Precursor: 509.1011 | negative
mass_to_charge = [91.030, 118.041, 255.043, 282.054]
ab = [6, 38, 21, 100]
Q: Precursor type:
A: [M+HCOO]-
Q: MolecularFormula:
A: C22H18Cl2N8
Q: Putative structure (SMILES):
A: Cc1cnc(-c2cnc(NCCNc3ccc(C#N)cn3)nc2-c2ccc(Cl)cc2Cl)[nH]1
Q: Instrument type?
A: Orbitrap ID-X
Q: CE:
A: NCE 60%
